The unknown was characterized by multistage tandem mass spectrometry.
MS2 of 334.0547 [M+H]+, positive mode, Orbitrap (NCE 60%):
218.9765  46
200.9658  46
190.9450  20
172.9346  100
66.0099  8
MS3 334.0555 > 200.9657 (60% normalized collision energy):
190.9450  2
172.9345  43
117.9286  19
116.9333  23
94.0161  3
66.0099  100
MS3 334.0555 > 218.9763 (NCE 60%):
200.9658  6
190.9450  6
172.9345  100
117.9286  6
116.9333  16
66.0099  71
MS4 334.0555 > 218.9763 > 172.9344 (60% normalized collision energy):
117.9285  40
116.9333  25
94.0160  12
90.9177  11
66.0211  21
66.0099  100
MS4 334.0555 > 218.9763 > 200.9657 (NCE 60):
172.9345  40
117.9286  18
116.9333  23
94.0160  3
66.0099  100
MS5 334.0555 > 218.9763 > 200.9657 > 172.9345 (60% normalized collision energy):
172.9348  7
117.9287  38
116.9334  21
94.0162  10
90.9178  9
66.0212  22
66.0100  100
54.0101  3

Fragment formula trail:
C15H17BrN3O+ -(C9H11N)-> C6H6BrN2O+
Q: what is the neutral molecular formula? C15H16BrN3O. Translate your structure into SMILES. CCn1cc(Br)c(C(=O)Nc2ccc3c(c2)CCC3)n1. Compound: 4-bromo-N-(2,3-dihydro-1H-inden-5-yl)-1-ethyl-1H-pyrazole-3-carboxamide.
